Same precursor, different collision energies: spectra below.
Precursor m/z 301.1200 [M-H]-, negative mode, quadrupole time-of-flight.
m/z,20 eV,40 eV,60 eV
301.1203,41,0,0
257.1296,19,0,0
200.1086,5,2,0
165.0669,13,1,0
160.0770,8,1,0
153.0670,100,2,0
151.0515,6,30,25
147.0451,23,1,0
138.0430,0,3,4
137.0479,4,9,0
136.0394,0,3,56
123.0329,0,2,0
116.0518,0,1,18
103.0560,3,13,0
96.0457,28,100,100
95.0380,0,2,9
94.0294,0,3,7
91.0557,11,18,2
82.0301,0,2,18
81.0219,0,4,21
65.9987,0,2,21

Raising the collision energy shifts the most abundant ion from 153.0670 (C7H9N2O2-) to 96.0457 (C5H6NO-).
1. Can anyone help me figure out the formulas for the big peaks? 257.1296 C15H17N2O2-, 165.0669 C8H9N2O2-, 153.0670 C7H9N2O2-, 151.0515 C7H7N2O2-, 147.0451 C9H7O2-, 136.0394 C7H6NO2-, 116.0518 C8H6N-, 103.0560 C8H7-
2. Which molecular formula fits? C16H18N2O4
3. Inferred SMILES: Cc1noc(C)c1C(=O)N(C)C(Cc1ccccc1)C(=O)O
